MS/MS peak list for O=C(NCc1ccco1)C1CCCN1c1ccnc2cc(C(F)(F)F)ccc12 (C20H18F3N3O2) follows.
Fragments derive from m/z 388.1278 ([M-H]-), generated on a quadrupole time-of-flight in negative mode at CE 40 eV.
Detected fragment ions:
- low (≤ 5 %): 94.0302 [C5H4NO-] 164.0713 [C9H10NO2-] 245.0891 [C14H11F2N2-] 263.0803 [C14H10F3N2-] 291.0752 [C15H10F3N2O-]
- mid (5–30 %): 96.0450 [C5H6NO-] 210.0535 [C11H7F3N-] 211.0487 [C10H6F3N2-] 222.0408 [C11H5F3N2-] 235.0481 [C12H6F3N2-] 263.0447 [C13H6F3N2O-] 265.0956 [C14H12F3N2-]
- high (> 30 %): 196.0377 [C10H5F3N-] 237.0642 [C12H8F3N2-]
Collision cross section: 197.1
